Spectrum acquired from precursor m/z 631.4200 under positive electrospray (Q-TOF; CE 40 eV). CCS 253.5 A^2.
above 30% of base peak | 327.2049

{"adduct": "[2M+Na]+", "formula": "C18H28N2O2", "fragments": "327.2049 C18H28N2NaO2+"}
